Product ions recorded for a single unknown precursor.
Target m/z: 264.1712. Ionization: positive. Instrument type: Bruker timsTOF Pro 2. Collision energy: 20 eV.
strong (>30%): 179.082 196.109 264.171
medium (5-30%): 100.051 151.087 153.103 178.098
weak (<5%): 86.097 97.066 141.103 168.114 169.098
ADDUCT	[M+H]+
FORMULA	C14H21N3O2
NAME	2-[5-(cyclobutylmethyl)-1,2,4-oxadiazol-3-yl]-N-cyclopentylacetamide
SMILES	O=C(Cc1noc(CC2CCC2)n1)NC1CCCC1
